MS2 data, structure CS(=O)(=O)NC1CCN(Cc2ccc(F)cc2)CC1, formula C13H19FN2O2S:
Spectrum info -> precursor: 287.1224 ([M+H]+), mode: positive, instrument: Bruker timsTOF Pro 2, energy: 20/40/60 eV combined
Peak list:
(83.030 10) | (109.046 100) | (192.119 10) | (287.123 49)
